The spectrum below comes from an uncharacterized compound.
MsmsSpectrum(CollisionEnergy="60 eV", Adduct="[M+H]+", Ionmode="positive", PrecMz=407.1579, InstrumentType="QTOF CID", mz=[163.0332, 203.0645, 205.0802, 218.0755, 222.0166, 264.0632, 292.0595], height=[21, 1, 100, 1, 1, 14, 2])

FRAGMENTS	264.0632 C12H14N3S2+; 205.0802 C11H13N2S+
FORMULA	C19H26N4O2S2
GROUPS	amide; thioether; morpholine; thiophene; pyrimidine
SMILES	c12c(N)nc(SCC(=O)N3CC(C)OC(C)C3)nc1sc1c2CCC(C)C1
